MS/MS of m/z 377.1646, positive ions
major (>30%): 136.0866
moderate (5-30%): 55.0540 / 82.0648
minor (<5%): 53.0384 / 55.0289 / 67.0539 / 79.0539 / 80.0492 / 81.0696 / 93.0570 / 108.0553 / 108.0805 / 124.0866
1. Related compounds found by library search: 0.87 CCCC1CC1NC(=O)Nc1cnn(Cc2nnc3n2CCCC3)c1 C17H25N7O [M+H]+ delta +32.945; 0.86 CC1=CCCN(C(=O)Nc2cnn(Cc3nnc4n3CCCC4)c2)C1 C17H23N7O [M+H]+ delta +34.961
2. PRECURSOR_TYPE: [M+H]+
3. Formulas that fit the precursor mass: C16H18F2N8O (+0.4 ppm), C13H19F3N8O2 (-2.6 ppm), C13H25ClN8OS (+3.4 ppm), C14H23F2N6O2P (-4.0 ppm); 49 CHNOPSFCl formulas within 5 ppm
4. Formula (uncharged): C16H18F2N8O
5. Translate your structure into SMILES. O=C(Nc1cnn(Cc2nnc3n2CCCC3)c1)c1ccnn1CC(F)F
6. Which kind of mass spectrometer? Orbitrap ID-X
7. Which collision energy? NCE 60
